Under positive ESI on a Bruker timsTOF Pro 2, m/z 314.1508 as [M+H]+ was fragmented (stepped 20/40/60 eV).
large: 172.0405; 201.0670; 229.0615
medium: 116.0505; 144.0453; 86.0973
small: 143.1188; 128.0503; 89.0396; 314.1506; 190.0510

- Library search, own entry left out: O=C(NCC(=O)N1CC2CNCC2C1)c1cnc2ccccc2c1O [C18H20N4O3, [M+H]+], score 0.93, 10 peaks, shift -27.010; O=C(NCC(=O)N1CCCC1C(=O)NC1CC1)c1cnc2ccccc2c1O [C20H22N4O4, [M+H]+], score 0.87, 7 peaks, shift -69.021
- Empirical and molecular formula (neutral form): C17H19N3O3
- Name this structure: 4-hydroxy-N-[2-(3-methylpyrrolidin-1-yl)-2-oxoethyl]quinoline-3-carboxamide
- What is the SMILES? CC1CCN(C(=O)CNC(=O)c2c[nH]c3ccccc3c2=O)C1
